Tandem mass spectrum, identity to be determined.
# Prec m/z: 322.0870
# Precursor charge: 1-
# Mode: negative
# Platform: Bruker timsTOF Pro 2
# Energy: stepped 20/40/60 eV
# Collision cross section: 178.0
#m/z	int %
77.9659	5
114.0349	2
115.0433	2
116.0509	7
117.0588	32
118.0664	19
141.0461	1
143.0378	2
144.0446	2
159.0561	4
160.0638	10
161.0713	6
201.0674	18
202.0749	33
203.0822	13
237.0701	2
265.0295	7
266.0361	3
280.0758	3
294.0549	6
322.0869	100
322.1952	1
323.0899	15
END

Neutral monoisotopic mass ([M-H]-): 322.0870 + 1.0073 = 323.0943 Da
64 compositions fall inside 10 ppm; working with C14H17N3O4S (+0.9 ppm; RDBE 8).
Here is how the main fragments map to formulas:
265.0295 C11H9N2O4S-, loss of C3H7N
202.0749 C11H10N2O2-, loss of C3H6NO2S
201.0674 C11H9N2O2-, loss of C3H7NO2S
118.0664 C8H8N-, loss of C6H8N2O4S
117.0588 C8H7N-, loss of C6H9N2O4S
Each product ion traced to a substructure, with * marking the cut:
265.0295 *S(=O)(=O)Nc1ccc(C2CC(=O)NC(=O)C2)cc1
202.0749 *Nc1ccc(C2CC(=O)NC(=O)C2)cc1
201.0674 *Nc1ccc(C2CC(=O)NC(=O)C2)cc1
With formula C14H17N3O4S, the structure that explains the spectrum is C1(=O)CC(c2ccc(NS(=O)(=O)N3CCC3)cc2)CC(=O)N1.
